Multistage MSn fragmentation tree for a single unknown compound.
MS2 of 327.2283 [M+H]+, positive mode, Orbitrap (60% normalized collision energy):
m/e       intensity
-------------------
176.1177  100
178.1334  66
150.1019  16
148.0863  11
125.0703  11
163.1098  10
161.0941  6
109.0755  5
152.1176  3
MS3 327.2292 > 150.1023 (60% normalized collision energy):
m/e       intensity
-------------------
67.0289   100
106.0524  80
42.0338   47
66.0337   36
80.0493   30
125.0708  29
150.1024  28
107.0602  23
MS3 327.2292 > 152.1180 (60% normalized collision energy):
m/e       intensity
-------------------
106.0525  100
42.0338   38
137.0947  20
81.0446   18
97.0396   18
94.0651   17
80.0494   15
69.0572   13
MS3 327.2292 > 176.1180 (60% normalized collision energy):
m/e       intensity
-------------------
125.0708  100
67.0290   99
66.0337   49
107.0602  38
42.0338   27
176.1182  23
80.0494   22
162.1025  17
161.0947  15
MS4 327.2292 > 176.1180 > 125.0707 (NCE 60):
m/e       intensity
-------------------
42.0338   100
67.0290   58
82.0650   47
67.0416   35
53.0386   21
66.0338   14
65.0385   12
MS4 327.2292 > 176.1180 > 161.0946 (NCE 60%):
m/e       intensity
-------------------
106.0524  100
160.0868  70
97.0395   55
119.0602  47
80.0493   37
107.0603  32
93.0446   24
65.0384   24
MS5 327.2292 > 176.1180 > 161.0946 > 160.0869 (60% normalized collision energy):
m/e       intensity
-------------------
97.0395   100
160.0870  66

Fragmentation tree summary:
C18H27N6+ -(C10H15N3)-> C8H12N3+
C18H27N6+ -(C10H13N3)-> C8H14N3+
C18H27N6+ -(C8H13N3)-> C10H14N3+ -(CH3)-> C9H11N3+ -(H)-> C9H10N3+
{"formula": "C18H26N6", "name": "4-[4-(4,6-dimethylpyrimidin-2-yl)piperazin-1-yl]-5-ethyl-2,6-dimethylpyrimidine", "smiles": "CCc1c(C)nc(C)nc1N1CCN(c2nc(C)cc(C)n2)CC1"}
